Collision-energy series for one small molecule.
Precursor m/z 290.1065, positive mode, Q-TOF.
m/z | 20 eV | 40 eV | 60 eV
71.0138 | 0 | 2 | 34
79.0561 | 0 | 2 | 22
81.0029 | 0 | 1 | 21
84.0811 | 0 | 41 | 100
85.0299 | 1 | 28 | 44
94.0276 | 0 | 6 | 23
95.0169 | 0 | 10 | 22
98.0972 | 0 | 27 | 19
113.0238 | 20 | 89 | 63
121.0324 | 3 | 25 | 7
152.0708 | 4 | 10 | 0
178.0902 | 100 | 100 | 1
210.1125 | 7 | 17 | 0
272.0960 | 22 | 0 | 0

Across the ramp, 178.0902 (C7H16NO2S+) is the base peak at the low end and 84.0811 (C5H10N+) at the high end.
- Note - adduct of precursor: [M+H]+
- Which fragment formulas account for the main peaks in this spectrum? 272.0960 C12H18NO4S+, 210.1125 C11H16NO3+, 178.0902 C7H16NO2S+, 152.0708 C8H10NO2+, 121.0324 C4H9O2S+, 113.0238 C5H5O3+, 98.0972 C6H12N+, 95.0169 C2H7O2S+
- State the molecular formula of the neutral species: C12H19NO5S
- What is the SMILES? CS(=O)(=O)CC(C)N(C(=O)C1CC1C(=O)O)C1CC1
- Putative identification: 2-[cyclopropyl(1-methanesulfonylpropan-2-yl)carbamoyl]cyclopropane-1-carboxylic acid
